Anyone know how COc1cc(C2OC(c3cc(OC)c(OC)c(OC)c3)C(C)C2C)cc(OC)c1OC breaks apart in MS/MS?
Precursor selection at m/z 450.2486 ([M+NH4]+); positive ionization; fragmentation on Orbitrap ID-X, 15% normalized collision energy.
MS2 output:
(181.0861 0.078) C10H13O3+; (195.1016 0.034) C11H15O3+; (197.0808 0.076) C10H13O4+; (209.1173 0.028) C12H17O3+; (247.1329 1.000) C15H19O3+; (265.1434 0.564) C15H21O4+; (415.2123 0.068) C24H31O6+; (433.2229 0.066) C24H33O7+
